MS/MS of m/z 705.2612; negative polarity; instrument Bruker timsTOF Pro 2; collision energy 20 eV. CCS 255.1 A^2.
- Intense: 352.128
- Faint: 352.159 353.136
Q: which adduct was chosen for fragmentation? [2M-H]-
Predicted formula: C17H18F3N3O2
Which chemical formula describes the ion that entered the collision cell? C34H35F6N6O4-
